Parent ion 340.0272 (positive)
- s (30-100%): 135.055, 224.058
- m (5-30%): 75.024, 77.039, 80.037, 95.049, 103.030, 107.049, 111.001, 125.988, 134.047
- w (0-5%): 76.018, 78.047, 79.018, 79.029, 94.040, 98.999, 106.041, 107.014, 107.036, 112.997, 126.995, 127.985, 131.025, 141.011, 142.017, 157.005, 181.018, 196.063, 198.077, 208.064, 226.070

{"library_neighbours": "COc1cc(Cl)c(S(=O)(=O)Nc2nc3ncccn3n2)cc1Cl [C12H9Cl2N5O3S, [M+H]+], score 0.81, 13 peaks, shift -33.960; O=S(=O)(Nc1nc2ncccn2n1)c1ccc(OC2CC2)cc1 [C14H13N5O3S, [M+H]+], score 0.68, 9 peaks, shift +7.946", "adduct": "[M+H]+", "candidate_formulas": "C12H10ClN5O3S (+1.9 ppm), C9H9Cl2F2N7O (-4.3 ppm), C9H7F6NO6 (+6.4 ppm), C13H9NO10 (-8.0 ppm); 108 CHNOPSFCl formulas within 10 ppm", "formula": "C12H10ClN5O3S", "fragments": "107.049 C7H7O+, 77.039 C6H5+, 75.024 C6H3+", "diagnostic_ions": "77.039 = phenyl", "smiles": "COc1ccc(S(=O)(=O)Nc2nc3ncccn3n2)cc1Cl", "instrument": "Bruker timsTOF Pro 2", "collision_energy": "60 eV", "ccs": "175.4"}
